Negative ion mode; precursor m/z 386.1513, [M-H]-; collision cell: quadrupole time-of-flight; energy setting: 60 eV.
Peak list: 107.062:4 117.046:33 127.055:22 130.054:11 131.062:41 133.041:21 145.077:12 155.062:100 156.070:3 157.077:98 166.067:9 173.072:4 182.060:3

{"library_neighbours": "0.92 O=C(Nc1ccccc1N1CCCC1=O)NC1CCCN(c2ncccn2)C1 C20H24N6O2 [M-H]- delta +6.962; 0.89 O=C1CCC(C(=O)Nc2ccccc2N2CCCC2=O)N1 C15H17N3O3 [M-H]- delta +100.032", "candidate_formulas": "C23H21N3O3 (+0.7 ppm), C20H22FN3O4 (-2.2 ppm), C10H23ClF5N7O (+3.4 ppm), C18H30ClN3S2 (+4.2 ppm); 97 CHNOPSFCl formulas within 10 ppm", "formula": "C23H21N3O3", "fragments": "157.077 C10H9N2-; 155.062 C10H7N2-; 131.062 C8H7N2-; 127.055 C10H7-; 117.046 C7H5N2-", "rdbe": "15", "groups": "amide, lactam, benzene ring", "smiles": "O=C(CNC(=O)c1ccc2ccccc2c1)Nc1ccccc1N1CCCC1=O"}
